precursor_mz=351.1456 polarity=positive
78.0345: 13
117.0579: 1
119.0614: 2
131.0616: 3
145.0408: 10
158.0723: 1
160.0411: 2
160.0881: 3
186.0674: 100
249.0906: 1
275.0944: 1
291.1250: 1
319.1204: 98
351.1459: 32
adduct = [M+H]+
formula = C19H18N4O3
fragments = 319.1204 C18H15N4O2+; 186.0674 C10H8N3O+; 160.0881 C9H10N3+; 78.0345 C5H4N+
smiles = COC(=O)c1ccc(C)c(NC(=O)c2cnn(-c3ccccn3)c2C)c1
name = methyl 4-methyl-3-[5-methyl-1-(pyridin-2-yl)-1H-pyrazole-4-amido]benzoate
instrument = Bruker timsTOF Pro 2
collision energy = stepped 20/40/60 eV
ccs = 180.6
